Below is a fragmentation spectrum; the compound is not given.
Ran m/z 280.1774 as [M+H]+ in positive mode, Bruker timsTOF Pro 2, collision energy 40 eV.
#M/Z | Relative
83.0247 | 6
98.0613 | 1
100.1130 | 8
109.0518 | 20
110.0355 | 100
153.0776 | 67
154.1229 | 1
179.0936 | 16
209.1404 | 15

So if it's [M+H]+, the molecule itself is 280.1774 - 1.0073 = 279.1701 Da.
Tolerance 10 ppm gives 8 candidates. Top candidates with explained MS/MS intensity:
C10H22FN5O3 -1.9 ppm, 72%
C13H21N5O2 +2.1 ppm, 100%
C11H26N3O3P -3.8 ppm, 55%
C12H26ClN3O2 -4.4 ppm, 54%
C8H22ClN9 +5.2 ppm, 88%
A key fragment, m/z 98.0613, matches C5H8NO+ derived from C13H21N5O2 and has no counterpart in C8H22ClN9.
Final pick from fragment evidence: C13H21N5O2, at +2.1 ppm, RDBE 6.
Fragment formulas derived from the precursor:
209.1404 C10H17N4O+, loss of C3H5NO
179.0936 C8H11N4O+, loss of C5H11NO
153.0776 C6H9N4O+, loss of C7H13NO
110.0355 C4H4N3O+, loss of C9H18N2O
109.0518 C4H5N4+, loss of C9H17NO2
100.1130 C6H14N+, loss of C7H8N4O2
Bond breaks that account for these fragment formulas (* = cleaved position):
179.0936 *CCN(C(=O)c1cnn(C)n1)C(*)C
110.0355 *C(=O)c1cnn(C)n1
100.1130 *CCN(*)CC(C)C
The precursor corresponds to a C13H21N5O2 species with structure CC(C)CN1CCN(C(=O)c2cnn(C)n2)C(C)C1=O.
